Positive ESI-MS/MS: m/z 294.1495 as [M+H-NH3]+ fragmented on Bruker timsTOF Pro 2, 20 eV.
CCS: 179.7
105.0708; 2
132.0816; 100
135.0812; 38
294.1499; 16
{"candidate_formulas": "C12H22N8S (-0.1 ppm), C19H22N2O2 (+2.1 ppm), C11H26N4O4S (+4.2 ppm), C15H28ClFO3 (-7.5 ppm), C17H21F3N2 (+10.0 ppm); 26 CHNOPSFCl formulas within 10 ppm", "formula": "C19H22N2O2", "fragments": "135.0812 C9H11O+; 132.0816 C9H10N+", "groups": "amide, methoxy, primary amine, benzene ring", "smiles": "COc1ccc(C)cc1CC(=O)NC1Cc2ccccc2C1N"}
